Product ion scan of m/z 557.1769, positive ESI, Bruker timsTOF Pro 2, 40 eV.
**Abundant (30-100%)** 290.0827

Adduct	[2M+Na]+
Formula	C13H17NO3S
Fragments	290.0827 C13H17NNaO3S+
